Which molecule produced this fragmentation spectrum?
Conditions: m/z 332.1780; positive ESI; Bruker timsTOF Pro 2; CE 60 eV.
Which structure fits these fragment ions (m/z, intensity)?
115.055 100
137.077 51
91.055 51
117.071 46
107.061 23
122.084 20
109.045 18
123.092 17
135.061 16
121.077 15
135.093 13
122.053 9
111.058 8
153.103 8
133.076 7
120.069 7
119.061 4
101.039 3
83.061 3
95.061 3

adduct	[M+H]+
formula	C18H22FN3O2
rdbe	9
smiles	Cc1cc(F)ccc1C(C)NC(=O)C1CCOC1c1nccn1C
